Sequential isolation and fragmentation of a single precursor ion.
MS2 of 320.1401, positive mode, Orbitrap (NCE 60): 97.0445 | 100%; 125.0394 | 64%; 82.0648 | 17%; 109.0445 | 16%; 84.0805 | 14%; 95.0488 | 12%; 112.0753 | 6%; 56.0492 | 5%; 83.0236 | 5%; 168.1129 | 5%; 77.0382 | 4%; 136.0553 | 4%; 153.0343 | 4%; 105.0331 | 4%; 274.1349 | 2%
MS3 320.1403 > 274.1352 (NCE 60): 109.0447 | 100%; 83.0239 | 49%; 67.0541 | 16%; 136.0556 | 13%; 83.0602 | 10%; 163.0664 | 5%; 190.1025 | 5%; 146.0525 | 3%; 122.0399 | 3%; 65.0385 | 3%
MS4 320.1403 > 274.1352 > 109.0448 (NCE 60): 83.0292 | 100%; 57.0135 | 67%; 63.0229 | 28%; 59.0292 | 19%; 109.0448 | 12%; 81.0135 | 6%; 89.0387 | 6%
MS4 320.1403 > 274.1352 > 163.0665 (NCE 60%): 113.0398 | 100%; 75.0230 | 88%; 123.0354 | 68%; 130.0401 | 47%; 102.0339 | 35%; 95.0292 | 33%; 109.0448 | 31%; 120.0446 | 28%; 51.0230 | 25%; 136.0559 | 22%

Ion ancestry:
C16H19FN3O3+ -(CH2O2)-> C15H17FN3O+ -(C8H11N3O)-> C7H6F+
1. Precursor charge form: [M+H]+
2. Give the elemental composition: C16H18FN3O3
3. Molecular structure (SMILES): Cc1noc(C2CCN(C(C(=O)O)c3ccccc3F)CC2)n1
